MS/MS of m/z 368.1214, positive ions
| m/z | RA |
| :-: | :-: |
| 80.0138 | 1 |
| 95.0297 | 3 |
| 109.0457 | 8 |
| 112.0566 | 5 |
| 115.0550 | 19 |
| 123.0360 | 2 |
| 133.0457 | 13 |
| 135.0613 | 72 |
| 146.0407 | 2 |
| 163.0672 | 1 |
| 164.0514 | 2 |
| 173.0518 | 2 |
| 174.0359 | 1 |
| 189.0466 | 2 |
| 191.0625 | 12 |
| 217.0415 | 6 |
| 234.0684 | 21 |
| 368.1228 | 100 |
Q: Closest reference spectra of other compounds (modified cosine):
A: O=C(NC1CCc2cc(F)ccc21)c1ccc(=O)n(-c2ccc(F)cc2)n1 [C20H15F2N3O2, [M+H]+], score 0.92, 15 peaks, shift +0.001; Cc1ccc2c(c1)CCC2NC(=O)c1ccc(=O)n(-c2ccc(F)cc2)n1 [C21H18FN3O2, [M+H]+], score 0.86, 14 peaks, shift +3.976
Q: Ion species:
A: [M+H]+
Q: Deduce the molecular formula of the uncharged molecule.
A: C20H15F2N3O2
Q: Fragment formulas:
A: 234.0684 C11H9FN3O2+, 217.0415 C11H6FN2O2+
Q: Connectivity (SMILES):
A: O=C(NC1CCc2ccc(F)cc21)c1ccc(=O)n(-c2ccccc2F)n1
Q: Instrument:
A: Bruker timsTOF Pro 2
Q: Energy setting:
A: stepped 20/40/60 eV
Q: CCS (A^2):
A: 188.1
